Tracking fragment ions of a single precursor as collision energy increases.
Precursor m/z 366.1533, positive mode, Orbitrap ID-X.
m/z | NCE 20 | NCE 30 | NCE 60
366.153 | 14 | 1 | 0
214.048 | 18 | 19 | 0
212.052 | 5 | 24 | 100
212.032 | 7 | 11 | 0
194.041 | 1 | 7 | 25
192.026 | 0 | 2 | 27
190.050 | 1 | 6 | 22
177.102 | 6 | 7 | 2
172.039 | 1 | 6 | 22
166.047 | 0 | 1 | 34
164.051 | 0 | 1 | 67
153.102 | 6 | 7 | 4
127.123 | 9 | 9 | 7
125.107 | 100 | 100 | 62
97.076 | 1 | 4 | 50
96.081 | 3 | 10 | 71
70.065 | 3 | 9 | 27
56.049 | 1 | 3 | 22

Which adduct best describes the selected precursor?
[M+H]+
Fragmentation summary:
125.107 C7H13N2+; 97.076 C5H9N2+; 96.081 C6H10N+; 70.065 C4H8N+; 56.049 C3H6N+
Elemental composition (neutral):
C17H18F3N5O
Proposed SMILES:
C1CN2CCCC2CN1C(=O)c1cn(-c2ccccc2C(F)(F)F)nn1
